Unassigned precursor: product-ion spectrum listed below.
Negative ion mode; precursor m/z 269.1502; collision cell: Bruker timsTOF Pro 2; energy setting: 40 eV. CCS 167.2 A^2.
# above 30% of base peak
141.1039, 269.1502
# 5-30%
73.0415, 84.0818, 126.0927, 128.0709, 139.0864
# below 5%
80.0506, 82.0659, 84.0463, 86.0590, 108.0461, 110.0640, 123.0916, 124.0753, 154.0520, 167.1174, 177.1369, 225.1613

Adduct [M-H]- -> M = 269.1502 + 1.0073 = 270.1575 Da
Elemental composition C13H22N2O4 (-1.8 ppm, RDBE 4), picked from 13 formulas within 10 ppm.
Observed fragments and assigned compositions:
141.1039 C7H13N2O-, loss of C6H8O3
139.0864 C7H11N2O-, loss of C6H10O3
128.0709 C6H10NO2-, loss of C7H11NO2
84.0818 C5H10N-, loss of C8H11NO4
73.0415 C2H5N2O-, loss of C11H16O3
Product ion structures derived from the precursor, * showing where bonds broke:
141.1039 *C1CCN(C(=O)N(*)C)CC1
139.0864 *C1CCN(C(=O)N(*)C)CC1
128.0709 *N1CCC(C(=O)O)CC1
84.0818 *C1CCN(*)CC1
Annotation: C1CN(C(=O)N(C)C2CCOCC2)CCC1C(=O)O, C13H22N2O4
